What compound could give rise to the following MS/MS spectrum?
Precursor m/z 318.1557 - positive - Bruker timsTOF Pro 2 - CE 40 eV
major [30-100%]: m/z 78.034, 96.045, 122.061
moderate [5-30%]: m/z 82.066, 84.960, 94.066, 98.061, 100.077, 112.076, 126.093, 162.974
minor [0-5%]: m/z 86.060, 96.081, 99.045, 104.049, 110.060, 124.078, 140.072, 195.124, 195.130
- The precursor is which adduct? [M+H]+
- What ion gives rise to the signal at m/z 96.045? C5H6NO+
- Which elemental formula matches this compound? C15H19N5O3
- Rings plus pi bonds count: 9
- Functional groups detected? amide; pyridine; morpholine
- Structure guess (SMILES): CC(Oc1cccnc1)C(=O)N1CCOC(Cn2ccnn2)C1
- Exam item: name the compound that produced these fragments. 2-(pyridin-3-yloxy)-1-{2-[(1H-1,2,3-triazol-1-yl)methyl]morpholin-4-yl}propan-1-one
